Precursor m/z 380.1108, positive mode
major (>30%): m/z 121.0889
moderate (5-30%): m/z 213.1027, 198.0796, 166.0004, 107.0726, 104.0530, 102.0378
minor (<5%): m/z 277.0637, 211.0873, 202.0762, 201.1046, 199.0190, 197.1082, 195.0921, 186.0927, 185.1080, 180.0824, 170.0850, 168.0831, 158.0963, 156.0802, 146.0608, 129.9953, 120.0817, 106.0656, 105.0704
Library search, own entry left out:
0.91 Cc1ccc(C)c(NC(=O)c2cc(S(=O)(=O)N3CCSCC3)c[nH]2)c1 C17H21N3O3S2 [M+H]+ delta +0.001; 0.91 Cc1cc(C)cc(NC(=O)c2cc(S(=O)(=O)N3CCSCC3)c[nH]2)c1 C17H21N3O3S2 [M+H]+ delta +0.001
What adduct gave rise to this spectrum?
[M+H]+
What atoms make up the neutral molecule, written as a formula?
C17H21N3O3S2
Precursor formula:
C17H22N3O3S2+
Give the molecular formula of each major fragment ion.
213.1027 C13H13N2O+; 198.0796 C12H10N2O+; 166.0004 C4H8NO2S2+; 121.0889 C8H11N+; 107.0726 C7H9N+; 106.0656 C7H8N+; 104.0530 C4H10NS+; 102.0378 C4H8NS+
How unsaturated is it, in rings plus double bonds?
9
Tentative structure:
C1CSCCN1S(=O)(=O)c1c[nH]c(C(=O)Nc2cccc(C)c2C)c1
Instrument:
Bruker timsTOF Pro 2
CE:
40 eV
Collision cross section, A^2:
198.9
